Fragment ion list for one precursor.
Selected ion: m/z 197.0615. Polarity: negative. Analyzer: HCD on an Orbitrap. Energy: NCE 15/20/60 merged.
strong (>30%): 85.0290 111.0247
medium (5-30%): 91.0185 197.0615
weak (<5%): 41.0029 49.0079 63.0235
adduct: [M-H]-
formula: C10H11FO3
smiles: CC(C)(Oc1ccc(F)cc1)C(=O)O
name: 2-(4-fluorophenoxy)-2-methylpropanoic acid
